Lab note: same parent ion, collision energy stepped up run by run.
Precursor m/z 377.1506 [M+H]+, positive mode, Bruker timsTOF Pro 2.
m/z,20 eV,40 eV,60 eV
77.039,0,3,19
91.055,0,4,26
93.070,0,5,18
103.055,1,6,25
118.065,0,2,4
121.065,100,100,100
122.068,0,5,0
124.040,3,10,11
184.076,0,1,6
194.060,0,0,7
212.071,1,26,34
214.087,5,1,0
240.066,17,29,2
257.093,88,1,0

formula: C22H20N2O4
smiles: c1coc(C(=O)NC2CCCc3occc32)c1CN1C(=O)Cc2ccccc21
